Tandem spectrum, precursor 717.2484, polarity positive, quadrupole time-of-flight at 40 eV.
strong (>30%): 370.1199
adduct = [2M+Na]+
formula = C17H21N3O3S
precursor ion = C34H42N6NaO6S2+
